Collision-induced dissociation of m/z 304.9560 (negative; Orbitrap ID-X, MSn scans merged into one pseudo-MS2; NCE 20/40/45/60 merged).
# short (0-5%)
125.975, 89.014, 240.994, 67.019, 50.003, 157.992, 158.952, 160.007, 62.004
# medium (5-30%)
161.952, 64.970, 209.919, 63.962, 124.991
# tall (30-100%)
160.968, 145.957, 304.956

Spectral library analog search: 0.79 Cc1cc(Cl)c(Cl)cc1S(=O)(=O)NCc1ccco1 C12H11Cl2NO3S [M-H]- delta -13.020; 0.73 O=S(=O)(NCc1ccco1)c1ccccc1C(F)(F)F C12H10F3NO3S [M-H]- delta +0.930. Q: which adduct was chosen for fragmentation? [M-H]-. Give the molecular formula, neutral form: C10H8Cl2N2O3S. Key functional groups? sulfonamide, pyridine, furan, aryl chloride. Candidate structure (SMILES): O=S(=O)(NCc1ccco1)c1cnc(Cl)c(Cl)c1.
